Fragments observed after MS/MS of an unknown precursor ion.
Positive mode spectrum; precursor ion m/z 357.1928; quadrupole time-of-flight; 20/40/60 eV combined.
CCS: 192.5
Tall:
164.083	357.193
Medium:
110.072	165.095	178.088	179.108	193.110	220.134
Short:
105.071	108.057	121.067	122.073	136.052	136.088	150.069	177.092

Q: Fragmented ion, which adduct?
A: [M+H]+
Q: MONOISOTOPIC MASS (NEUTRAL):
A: 356.1848
Q: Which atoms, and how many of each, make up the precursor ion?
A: C19H25N4O3+
Q: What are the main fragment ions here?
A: 220.134 C13H18NO2+; 193.110 C9H13N4O+; 179.108 C11H15O2+; 178.088 C10H12NO2+; 177.092 C11H13O2+; 164.083 C8H10N3O+; 110.072 C5H8N3+; 108.057 C5H6N3+
Q: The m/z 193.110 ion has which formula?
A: C9H13N4O+
Q: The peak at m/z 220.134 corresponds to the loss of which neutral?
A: C6H7N3O
Q: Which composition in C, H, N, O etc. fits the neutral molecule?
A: C19H24N4O3
Q: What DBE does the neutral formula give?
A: 10
Q: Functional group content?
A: lactam; methoxy; tertiary amine; benzene ring; pyrazole
Q: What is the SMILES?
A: COc1cc2c(cc1OC)CN(C1CCN(c3cnn(C)c3)C1=O)CC2
